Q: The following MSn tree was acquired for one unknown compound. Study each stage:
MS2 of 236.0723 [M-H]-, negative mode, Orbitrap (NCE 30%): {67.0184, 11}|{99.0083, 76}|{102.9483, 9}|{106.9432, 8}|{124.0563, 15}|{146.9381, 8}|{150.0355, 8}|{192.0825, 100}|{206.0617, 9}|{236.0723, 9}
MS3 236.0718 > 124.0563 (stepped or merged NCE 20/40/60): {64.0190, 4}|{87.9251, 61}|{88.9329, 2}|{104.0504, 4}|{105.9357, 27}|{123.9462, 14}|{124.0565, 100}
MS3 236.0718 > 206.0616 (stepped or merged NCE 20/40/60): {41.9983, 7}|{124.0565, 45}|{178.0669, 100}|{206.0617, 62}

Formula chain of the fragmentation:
C12H11FNO3- -(C5H4O3)-> C7H7FN-
C12H11FNO3- -(CH2O)-> C11H9FNO2-
formula: C12H12FNO3
smiles: Cc1cc(N2CC(C(=O)O)CC2=O)ccc1F
